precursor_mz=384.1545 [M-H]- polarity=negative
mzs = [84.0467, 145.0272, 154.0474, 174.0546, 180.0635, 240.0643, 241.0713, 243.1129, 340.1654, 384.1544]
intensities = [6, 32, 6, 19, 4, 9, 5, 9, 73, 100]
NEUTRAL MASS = 385.1613
FORMULA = C18H22F3N3O3
SMILES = CN1CCN(c2ccc(C(F)(F)F)cc2CNC(=O)C2(C(=O)O)CC2)CC1
INSTRUMENT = Bruker timsTOF Pro 2
COLLISION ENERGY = 20/40/60 eV combined
CCS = 190.2
